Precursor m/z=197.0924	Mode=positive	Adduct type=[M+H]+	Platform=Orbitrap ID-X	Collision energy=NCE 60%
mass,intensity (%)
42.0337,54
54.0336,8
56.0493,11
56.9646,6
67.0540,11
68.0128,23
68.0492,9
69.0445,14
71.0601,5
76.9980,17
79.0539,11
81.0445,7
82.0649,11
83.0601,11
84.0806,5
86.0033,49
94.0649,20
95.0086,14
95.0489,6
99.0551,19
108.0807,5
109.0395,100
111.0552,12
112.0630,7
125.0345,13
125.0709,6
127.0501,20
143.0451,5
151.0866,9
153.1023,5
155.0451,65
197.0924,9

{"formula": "C9H12N2O3", "smiles": "Cn1c(C(=O)O)c2n(c1=O)CCCC2"}
